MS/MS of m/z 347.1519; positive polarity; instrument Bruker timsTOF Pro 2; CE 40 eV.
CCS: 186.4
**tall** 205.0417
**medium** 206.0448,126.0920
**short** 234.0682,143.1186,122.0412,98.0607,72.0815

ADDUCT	[M+H]+
CANDIDATE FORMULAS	C11H25Cl2FN6O (-1.4 ppm), C17H19FN4O3 (+1.5 ppm), C17H27FO2S2 (+2.8 ppm), C17H24F2O3S (+9.2 ppm); 72 CHNOPSFCl formulas within 10 ppm
FORMULA	C17H19FN4O3
RDBE	10
SMILES	O=C(NCCC(=O)N1CCCC1)c1nn(-c2ccccc2F)cc1O
